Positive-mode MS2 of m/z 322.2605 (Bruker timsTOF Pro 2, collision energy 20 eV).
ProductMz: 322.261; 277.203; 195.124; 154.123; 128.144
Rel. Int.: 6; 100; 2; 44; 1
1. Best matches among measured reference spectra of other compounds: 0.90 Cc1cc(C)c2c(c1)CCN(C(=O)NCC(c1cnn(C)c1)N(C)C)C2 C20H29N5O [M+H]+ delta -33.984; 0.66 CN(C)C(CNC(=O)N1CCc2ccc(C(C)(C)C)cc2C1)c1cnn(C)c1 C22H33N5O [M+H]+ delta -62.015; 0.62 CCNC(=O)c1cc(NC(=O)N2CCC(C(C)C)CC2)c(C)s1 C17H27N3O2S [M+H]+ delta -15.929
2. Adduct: [M+H]+
3. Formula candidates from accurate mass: C17H31N5O (+1.1 ppm), C14H35N5OS (-9.4 ppm), C17H36FNOS (+9.5 ppm); 7 CHNOPSFCl formulas within 10 ppm
4. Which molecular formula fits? C17H31N5O
5. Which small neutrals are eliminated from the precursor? C2H7N (dimethylamine or ethylamine) to 277.203
6. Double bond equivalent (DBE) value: 5
7. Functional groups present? tertiary amine; urea; piperidine; pyrazole
8. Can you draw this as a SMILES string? CC(C)C1CCN(C(=O)NCC(c2cnn(C)c2)N(C)C)CC1
